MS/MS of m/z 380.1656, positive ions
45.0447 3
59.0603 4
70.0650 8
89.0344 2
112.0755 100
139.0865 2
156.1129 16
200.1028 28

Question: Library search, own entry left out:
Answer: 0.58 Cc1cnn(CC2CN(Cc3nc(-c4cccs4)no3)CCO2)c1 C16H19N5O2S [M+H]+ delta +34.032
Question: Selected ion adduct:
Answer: [M+H]+
Question: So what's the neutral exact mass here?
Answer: 379.1591
Question: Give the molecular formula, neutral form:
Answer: C14H25N3O9
Question: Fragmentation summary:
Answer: 200.1028 C8H14N3O3+, 156.1129 C7H14N3O+, 112.0755 C6H10NO+, 70.0650 C4H8N+, 59.0603 C2H7N2+
Question: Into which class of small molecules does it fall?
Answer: Organooxygen compounds / Carbohydrates and carbohydrate conjugates
Question: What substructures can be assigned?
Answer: carboxylic acid, alcohol, primary amine
Question: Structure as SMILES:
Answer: NC(=NC1CC(N)C(OC2C(O)C(O)C(O)C(O)C2O)OC1C)C(=O)O
Question: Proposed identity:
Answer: Kasuminl
Question: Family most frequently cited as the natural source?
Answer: Streptomycetaceae
Question: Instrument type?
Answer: Orbitrap ID-X
Question: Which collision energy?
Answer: NCE 20%
